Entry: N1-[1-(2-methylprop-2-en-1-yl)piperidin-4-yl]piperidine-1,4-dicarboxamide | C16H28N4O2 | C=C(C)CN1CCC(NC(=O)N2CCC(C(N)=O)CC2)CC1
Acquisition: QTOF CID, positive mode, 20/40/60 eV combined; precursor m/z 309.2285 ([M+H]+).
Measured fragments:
|| mz || rel_int || Ion ||
|| 82.0657 || 4 || C5H8N+ ||
|| 84.0815 || 4 || C5H10N+ ||
|| 112.0761 || 7 || C6H10NO+ ||
|| 125.0713 || 15 || C6H9N2O+ ||
|| 129.1027 || 12 || C6H13N2O+ ||
|| 138.1282 || 9 || C9H16N+ ||
|| 181.1344 || 100 || C10H17N2O+ ||
|| 309.2291 || 19 || C16H29N4O2+ ||
Ion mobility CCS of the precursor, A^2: 172.9
